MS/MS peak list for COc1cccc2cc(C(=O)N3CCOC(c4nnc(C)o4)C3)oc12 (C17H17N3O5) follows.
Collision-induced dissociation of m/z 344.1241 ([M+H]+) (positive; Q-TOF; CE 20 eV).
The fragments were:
168.078 633 C7H10N3O2+
175.040 535 C10H7O3+
196.072 104 C8H10N3O3+
218.082 473 C12H12NO3+
260.092 90 C14H14NO4+
302.113 45 C15H16N3O4+
344.125 999 C17H18N3O5+
Collision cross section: 179.5
